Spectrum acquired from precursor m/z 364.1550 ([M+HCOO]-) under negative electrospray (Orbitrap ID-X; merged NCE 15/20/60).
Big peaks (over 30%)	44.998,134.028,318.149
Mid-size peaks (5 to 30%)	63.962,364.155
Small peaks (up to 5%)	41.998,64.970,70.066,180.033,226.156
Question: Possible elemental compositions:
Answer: C13H25N3O4S (+0.7 ppm), C13H22F5NO2 (-0.9 ppm), C16H22ClN5 (+1.3 ppm), C16H24F3NS (-4.3 ppm); 16 CHNOPSFCl formulas within 5 ppm
Question: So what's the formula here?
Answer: C13H25N3O4S
Question: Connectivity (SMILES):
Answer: CC1(C)COCCN1CCNC(=O)N1CCS(=O)(=O)CC1
